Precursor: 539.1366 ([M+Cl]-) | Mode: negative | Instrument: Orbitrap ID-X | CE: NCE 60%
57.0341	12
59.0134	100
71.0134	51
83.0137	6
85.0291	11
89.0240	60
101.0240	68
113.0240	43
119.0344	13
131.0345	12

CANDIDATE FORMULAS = C17H31Cl2FN6O6 (+1.2 ppm), C19H30ClF4N4O3P (-1.6 ppm), C23H34ClFN2O3S2 (-2.3 ppm), C18H32O16 (-3.6 ppm), C24H24N8O3S (-4.0 ppm); 210 CHNOPSFCl formulas within 5 ppm
FORMULA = C18H32O16
FRAGMENTS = 113.0240 C5H5O3-; 101.0240 C4H5O3-; 89.0240 C3H5O3-; 71.0134 C3H3O2-; 59.0134 C2H3O2-
DIAGNOSTIC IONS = 113.0240 = hexuronic-acid or hexose ring fragment; 59.0134 = acetate or sugar cross-ring ion
GROUPS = alcohol, glycoside
NAME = Melezitose
SMILES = C1(CO)OC(OC2C(O)C(CO)OC2(CO)OC2OC(CO)C(O)C(O)C2O)C(O)C(O)C1O
